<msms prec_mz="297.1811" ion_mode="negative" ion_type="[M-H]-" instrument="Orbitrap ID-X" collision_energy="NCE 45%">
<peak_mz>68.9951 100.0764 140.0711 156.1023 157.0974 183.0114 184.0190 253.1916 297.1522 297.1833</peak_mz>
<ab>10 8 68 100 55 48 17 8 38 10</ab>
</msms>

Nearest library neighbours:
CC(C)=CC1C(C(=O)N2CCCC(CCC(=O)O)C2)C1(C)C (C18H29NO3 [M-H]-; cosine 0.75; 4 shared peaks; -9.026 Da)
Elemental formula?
C15H26N2O4
Product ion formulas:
157.0974 C7H13N2O2-, 156.1023 C8H14NO2-, 140.0711 C7H10NO2-
What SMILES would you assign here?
C(NC(=O)C(C)(C)C)C(=O)N1CCC(CCC(=O)O)CC1
